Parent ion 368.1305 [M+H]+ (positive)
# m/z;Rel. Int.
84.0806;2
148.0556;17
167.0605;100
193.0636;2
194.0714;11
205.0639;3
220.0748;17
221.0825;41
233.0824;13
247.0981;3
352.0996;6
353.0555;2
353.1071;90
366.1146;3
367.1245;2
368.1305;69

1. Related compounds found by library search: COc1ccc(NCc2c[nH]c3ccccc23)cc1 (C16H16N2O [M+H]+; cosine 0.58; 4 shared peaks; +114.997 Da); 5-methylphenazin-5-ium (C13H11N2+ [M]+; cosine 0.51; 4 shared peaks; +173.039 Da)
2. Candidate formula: C22H14FN5
3. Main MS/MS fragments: 353.1071 C21H12FN5+; 352.0996 C21H11FN5+; 221.0825 C13H9N4+; 220.0748 C13H8N4+; 148.0556 C9H7FN+
4. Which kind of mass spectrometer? Orbitrap ID-X
5. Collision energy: NCE 60%
